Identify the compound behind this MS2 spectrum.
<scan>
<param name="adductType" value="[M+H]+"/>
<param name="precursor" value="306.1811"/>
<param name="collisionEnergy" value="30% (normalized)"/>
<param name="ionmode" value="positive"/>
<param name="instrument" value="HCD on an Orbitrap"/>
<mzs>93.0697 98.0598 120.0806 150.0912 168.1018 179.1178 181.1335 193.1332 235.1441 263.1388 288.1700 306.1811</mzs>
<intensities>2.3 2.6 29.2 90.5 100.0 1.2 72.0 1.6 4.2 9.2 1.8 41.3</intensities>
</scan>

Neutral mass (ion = [M+H]+): 306.1811 - 1.0073 = 305.1738 Da.
Entry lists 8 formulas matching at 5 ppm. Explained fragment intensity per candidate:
C16H23N3O3 -0.4 ppm, 100%
C9H23N9OS -2.6 ppm, 41%
C10H24N7O2P +3.0 ppm, 97%
C13H24FN3O4 -4.1 ppm, 56%
C9H20FN9O2 +4.7 ppm, 96%
Note: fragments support C16H23N3O3 best. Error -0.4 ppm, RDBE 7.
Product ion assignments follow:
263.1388 C14H19N2O3+, loss of C2H5N
235.1441 C13H19N2O2+, loss of C3H5NO
181.1335 C10H17N2O+, loss of C6H7NO2
150.0912 C9H12NO+, loss of C7H12N2O2
120.0806 C8H10N+, loss of C8H14N2O3
All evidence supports C16H23N3O3 with the connectivity c1nc(CN(C)C(=O)C2CC(=O)N(C)C2)c(C)c(OC)c1C.
